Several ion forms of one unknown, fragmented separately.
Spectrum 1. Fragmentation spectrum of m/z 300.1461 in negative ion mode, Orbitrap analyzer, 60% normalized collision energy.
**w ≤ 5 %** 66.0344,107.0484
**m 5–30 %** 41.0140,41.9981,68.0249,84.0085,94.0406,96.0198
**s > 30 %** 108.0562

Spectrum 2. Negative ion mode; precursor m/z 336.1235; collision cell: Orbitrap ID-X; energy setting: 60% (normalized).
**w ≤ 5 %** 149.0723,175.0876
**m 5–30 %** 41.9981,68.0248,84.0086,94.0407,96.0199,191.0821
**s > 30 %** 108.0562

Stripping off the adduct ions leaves 301.1534 from 300.1461 as [M-H]-; 301.1541 from 336.1235 as [M+Cl]-.
Formula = C15H19N5O2
Fragments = from the [M-H]- precursor, 108.0562 C5H6N3-, 96.0198 C3H2N3O-, 84.0085 C3H2NO2-, 68.0249 C2H2N3-, 41.9981 CNO-
Smiles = CCc1cnccc1C(=O)NCC1CCC(c2ncn[nH]2)O1
